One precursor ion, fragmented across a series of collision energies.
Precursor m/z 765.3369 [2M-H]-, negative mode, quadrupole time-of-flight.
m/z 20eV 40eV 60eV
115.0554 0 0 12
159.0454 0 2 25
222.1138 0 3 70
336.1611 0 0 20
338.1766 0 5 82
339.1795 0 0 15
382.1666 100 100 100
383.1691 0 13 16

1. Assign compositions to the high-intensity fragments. 382.1666 C22H24NO5-, 338.1766 C21H24NO3-, 336.1611 C21H22NO3-, 222.1138 C12H16NO3-, 159.0454 C10H7O2-, 115.0554 C9H7-
2. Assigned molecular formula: C22H25NO5
3. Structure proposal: COc1cc(C(=O)NC2(C(=O)O)Cc3ccccc3C2)ccc1OCC(C)C
